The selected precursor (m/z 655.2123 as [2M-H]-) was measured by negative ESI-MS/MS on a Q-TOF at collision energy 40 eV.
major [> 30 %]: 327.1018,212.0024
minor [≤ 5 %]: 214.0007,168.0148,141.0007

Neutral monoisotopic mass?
328.1093
What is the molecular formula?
C14H20N2O5S
Enter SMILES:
CC1(C)CN(S(=O)(=O)NCc2cccc(C(=O)O)c2)CCO1
